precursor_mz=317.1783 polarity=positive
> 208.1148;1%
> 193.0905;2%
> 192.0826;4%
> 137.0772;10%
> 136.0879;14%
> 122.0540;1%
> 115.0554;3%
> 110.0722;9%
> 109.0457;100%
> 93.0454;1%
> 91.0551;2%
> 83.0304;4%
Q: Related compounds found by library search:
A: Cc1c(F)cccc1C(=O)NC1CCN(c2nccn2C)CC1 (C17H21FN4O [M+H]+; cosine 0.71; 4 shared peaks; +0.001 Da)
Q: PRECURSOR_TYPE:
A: [M+H]+
Q: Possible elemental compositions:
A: C17H21FN4O (+3.4 ppm), C17H24N4S (-3.6 ppm), C11H23F3N4O3 (-3.8 ppm); 24 CHNOPSFCl formulas within 10 ppm
Q: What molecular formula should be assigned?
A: C17H21FN4O
Q: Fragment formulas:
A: 192.0826 C11H11FNO+; 137.0772 C9H10F+; 109.0457 C7H6F+
Q: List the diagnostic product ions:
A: 109.0457 = fluorobenzyl
Q: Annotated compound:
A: 2-(2-fluorophenyl)-2-methyl-N-{2-[(6-methylpyridazin-3-yl)amino]ethyl}propanamide
Q: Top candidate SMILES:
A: Cc1ccc(NCCNC(=O)C(C)(C)c2ccccc2F)nn1
Q: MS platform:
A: Bruker timsTOF Pro 2
Q: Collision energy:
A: 60 eV
Q: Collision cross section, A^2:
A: 178.1
